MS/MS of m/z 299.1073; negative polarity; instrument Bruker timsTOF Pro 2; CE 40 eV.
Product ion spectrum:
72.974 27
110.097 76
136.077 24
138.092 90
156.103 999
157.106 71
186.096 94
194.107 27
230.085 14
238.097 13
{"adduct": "[M-H]-", "formula": "C13H20N2O4S", "smiles": "C1CCCN(C(=O)CN2CSCC2=O)C1CCC(=O)O"}
